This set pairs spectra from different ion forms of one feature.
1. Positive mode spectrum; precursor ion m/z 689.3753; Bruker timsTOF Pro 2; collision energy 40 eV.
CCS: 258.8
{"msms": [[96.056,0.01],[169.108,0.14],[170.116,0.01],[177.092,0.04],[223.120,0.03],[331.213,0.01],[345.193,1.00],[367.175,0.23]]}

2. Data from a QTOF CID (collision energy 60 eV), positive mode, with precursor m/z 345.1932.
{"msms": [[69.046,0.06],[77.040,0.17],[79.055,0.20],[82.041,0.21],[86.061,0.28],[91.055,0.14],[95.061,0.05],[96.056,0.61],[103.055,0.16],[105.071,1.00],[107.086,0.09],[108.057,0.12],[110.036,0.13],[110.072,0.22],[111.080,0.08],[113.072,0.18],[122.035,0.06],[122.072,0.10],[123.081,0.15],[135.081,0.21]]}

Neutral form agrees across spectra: 344.1840 from 689.3753 as [2M+H]+; 344.1859 from 345.1932 as [M+H]+.
Composition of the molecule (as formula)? C18H24N4O3
Formula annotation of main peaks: from the [M+H]+ precursor, 110.072 C5H8N3+; 105.071 C8H9+; 96.056 C4H6N3+; 86.061 C4H8NO+; 82.041 C3H4N3+
Which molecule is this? N-{1-[(dimethylcarbamoyl)methyl]-1H-pyrazol-4-yl}-3-(3,5-dimethylphenoxy)propanamide
Report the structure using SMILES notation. c1(C)cc(C)cc(OCCC(=O)Nc2cnn(CC(=O)N(C)C)c2)c1
